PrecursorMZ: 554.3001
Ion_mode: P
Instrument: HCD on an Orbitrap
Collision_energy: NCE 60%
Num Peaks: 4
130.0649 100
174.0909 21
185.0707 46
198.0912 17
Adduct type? [M+H-2H2O]+. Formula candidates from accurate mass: C21H45ClF5N7O4 (-0.4 ppm), C34H43N3O6 (-2.1 ppm), C36H45FNO3P (+3.1 ppm), C28H49Cl2N5O4 (-3.7 ppm), C25H39F4N9O3 (+4.7 ppm); 148 CHNOPSFCl formulas within 5 ppm. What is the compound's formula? C34H43N3O6. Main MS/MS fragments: 185.0707 C11H9N2O+; 130.0649 C9H8N+. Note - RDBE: 15. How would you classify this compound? Indoles and derivatives / Indoles. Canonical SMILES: CC(=O)NC1CC(=O)C23C(=O)NC(Cc4c[nH]c5ccccc45)C2C(C)=C(C)C(O)C3C=CCC(C)C=C(C)C(O)C1O.
